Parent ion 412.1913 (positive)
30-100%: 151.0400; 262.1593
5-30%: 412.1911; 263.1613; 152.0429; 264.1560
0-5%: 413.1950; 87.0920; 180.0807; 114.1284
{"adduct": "[M+H]+", "formula": "C19H29N3O5S", "smiles": "C1(N(C)S(=O)(=O)N2CCN(C(=O)c3ccc(OC)cc3O)CC2)CCCCC1", "instrument": "Bruker timsTOF Pro 2", "collision_energy": "20 eV", "ccs": "199.3"}
